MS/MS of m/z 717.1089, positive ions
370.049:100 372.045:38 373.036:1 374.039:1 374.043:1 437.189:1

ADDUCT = [2M+Na]+
FORMULA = C14H18ClNO5S
INSTRUMENT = Bruker timsTOF Pro 2
COLLISION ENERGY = 40 eV
CCS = 258.1
